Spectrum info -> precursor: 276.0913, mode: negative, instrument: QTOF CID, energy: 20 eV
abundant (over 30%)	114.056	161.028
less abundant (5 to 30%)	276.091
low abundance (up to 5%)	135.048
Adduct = [M-H]-
Formula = C11H19NO5S
Smiles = CC(C)CS(=O)(=O)CC(=O)N1CCC(C(=O)O)C1
